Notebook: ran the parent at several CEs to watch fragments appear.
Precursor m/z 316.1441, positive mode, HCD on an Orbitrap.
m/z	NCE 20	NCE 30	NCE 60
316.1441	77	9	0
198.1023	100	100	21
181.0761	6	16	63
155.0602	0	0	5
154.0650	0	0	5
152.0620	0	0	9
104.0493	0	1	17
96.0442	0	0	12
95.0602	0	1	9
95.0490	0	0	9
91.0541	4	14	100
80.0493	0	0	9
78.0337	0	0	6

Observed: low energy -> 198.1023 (C12H12N3+) base peak; high energy -> 91.0541 (C7H7+) base peak.
adduct	[M+H]+
fragments	198.1023 C12H12N3+, 181.0761 C12H9N2+, 104.0493 C7H6N+, 91.0541 C7H7+
formula	C20H17N3O
smiles	O=C(Cc1ccccc1)NN=C(c1ccccc1)c1cccnc1
name	2-phenyl-N'-[phenyl(3-pyridinyl)methylene]acetohydrazide
